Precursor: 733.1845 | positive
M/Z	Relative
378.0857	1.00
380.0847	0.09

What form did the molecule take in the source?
[2M+Na]+
Formula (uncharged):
C16H16F3N3OS
What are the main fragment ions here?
378.0857 C16H16F3N3NaOS+
Instrument:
Bruker timsTOF Pro 2
CE:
20/40/60 eV combined
CCS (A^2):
243.0
